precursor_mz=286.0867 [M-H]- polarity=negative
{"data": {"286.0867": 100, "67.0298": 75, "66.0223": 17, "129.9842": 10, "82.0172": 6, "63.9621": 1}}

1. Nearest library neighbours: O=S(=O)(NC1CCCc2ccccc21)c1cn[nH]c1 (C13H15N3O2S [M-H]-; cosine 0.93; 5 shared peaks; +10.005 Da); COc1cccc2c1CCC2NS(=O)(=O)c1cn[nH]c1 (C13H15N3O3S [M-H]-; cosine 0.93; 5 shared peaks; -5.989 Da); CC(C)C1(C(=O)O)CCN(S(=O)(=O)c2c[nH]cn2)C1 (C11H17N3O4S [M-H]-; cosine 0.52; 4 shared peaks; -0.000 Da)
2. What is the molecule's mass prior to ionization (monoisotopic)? 287.0940
3. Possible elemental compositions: C11H17N3O4S (0.0 ppm), C11H14F5NO2 (-1.7 ppm), C12H13N7S (-4.7 ppm), C12H18FN3S2 (+4.7 ppm); 17 CHNOPSFCl formulas within 5 ppm
4. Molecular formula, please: C11H17N3O4S
5. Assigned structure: O=S(=O)(NC1CCOC2(CCOC2)C1)c1cn[nH]c1
6. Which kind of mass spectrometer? Orbitrap ID-X, MSn scans merged into one pseudo-MS2
7. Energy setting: merged NCE 20/40/45/60
